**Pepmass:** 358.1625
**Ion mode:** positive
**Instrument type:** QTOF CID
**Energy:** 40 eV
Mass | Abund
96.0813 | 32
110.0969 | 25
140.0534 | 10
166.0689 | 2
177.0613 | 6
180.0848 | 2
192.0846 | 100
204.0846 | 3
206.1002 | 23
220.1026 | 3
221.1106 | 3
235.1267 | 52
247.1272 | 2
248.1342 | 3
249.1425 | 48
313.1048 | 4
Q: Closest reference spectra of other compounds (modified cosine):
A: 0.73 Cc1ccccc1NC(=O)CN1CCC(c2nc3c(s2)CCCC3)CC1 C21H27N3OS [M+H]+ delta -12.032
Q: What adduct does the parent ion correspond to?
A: [M+H]+
Q: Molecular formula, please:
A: C16H27N3O2S2
Q: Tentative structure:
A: CN(C)S(=O)(=O)CCN1CCC(c2nc3c(s2)CCCC3)CC1
Q: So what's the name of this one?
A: N,N-dimethyl-2-[4-(4,5,6,7-tetrahydro-1,3-benzothiazol-2-yl)piperidin-1-yl]ethane-1-sulfonamide
